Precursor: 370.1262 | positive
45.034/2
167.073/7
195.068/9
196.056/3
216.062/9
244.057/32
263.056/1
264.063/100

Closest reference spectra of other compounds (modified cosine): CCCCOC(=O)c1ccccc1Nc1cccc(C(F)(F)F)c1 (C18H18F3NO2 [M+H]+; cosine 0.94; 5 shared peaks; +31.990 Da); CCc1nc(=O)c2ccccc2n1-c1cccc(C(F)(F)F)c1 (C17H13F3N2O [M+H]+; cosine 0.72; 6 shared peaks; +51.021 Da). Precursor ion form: [M+H]+. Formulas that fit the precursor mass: C14H24ClNO8 (-0.3 ppm), C18H18F3NO4 (+0.4 ppm), C24H19NOS (+0.5 ppm), C12H24Cl2F3N3O2 (-2.3 ppm); 47 CHNOPSFCl formulas within 5 ppm. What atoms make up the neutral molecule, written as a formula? C18H18F3NO4. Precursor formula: C18H19F3NO4+. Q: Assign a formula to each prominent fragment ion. 264.063 C14H9F3NO+, 244.057 C14H8F2NO+, 216.062 C13H8F2N+, 195.068 C13H9NO+, 167.073 C12H9N+. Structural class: Benzenoids > Benzene and substituted derivatives > Benzoic acids and derivatives. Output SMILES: O=C(OCCOCCO)c1ccccc1Nc1cccc(C(F)(F)F)c1. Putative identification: Etofenamate. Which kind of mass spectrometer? Orbitrap ID-X. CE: NCE 60%.
